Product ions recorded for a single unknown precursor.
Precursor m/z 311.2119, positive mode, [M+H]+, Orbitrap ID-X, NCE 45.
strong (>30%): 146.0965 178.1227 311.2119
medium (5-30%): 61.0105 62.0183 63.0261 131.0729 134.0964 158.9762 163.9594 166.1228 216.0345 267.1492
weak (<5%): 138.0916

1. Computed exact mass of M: 310.2045
2. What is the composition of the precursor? C20H27N2O+
3. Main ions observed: 166.1228 C10H16NO+; 146.0965 C10H12N+; 131.0729 C9H9N+
4. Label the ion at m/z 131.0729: C9H9N+
5. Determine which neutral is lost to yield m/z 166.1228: C10H11N
6. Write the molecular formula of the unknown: C20H26N2O
7. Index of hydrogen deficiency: 9
8. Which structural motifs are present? phenol, aniline nitrogen, benzene ring
9. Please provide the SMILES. CCN(CC)c1ccc(C=Nc2c(C)cc(C)cc2C)c(O)c1
10. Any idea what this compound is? 5-(diethylamino)-2-[(mesitylimino)methyl]phenol
